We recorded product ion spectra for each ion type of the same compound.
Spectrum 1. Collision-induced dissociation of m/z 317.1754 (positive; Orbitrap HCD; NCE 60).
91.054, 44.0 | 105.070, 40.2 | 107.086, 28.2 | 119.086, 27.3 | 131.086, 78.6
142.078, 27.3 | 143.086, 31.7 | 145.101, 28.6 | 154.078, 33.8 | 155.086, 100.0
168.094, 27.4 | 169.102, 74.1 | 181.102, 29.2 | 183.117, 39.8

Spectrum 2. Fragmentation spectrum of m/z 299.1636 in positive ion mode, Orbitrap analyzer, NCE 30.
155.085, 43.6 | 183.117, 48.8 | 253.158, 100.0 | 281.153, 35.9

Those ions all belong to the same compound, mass 316.1681 from 317.1754 as [M+H]+; 316.1669 from 299.1636 as [M+H-H2O]+.
Formula	C19H24O4
Fragments	from the [M+H]+ precursor, 169.102 C13H13+, 155.086 C12H11+, 131.086 C10H11+, 105.070 C8H9+, 91.054 C7H7+
Class	Organic acids and derivatives > Carboxylic acids and derivatives > Dicarboxylic acids and derivatives
Smiles	C=CC1(C)C=C2C(=O)OC(=O)C3=C(CCCC3(C)C)C2(O)CC1
